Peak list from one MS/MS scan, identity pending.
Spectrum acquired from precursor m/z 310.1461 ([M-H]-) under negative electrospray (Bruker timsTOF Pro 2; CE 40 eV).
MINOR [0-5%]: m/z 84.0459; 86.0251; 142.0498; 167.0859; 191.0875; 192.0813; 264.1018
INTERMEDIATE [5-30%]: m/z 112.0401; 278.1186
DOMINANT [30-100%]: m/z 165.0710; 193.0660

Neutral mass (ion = [M-H]-): 310.1461 + 1.0073 = 311.1534 Da.
Entry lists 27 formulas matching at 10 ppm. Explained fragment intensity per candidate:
C19H21NO3 +4.0 ppm, 100%
C9H19F2N7O3 +5.2 ppm, 100%
C11H25N3O5S +6.1 ppm, 100%
C12H18FN7O2 +8.9 ppm, 100%
Tied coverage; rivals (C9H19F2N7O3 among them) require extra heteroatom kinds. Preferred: C19H21NO3, +4.0 ppm, RDBE 10.
Assigned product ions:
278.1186 C18H16NO2-, loss of CH4O
193.0660 C14H9O-, loss of C5H11NO2
167.0859 C13H11-, loss of C6H9NO3
165.0710 C13H9-, loss of C6H11NO3
112.0401 C5H6NO2-, loss of C14H14O
84.0459 C4H6NO-, loss of C15H14O2
Observed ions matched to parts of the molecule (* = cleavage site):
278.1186 *c1ccccc1-c1ccccc1C(=O)NC1CCOCC1*
193.0660 *C(=O)c1ccccc1-c1ccccc1C
167.0859 *c1ccccc1-c1ccccc1C
165.0710 *c1ccccc1-c1ccccc1C
Hence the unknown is Cc1ccccc1-c1ccccc1C(=O)NC1CCOCC1O, corresponding to C19H21NO3.
